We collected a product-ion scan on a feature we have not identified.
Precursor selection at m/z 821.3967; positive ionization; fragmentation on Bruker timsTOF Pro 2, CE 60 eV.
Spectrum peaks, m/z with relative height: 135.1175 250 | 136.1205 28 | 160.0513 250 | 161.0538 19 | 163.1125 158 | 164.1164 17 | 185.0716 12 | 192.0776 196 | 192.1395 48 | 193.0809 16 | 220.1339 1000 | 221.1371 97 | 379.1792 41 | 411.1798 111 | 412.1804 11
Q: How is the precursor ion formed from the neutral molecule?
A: [2M+H]+
Q: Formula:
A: C22H26N4O4
Q: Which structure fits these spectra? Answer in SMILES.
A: C(NC(=O)C12CC3CC(CC(C3)C1)C2)C(=O)Nc1ccc2[nH]nc(C(=O)OC)c2c1
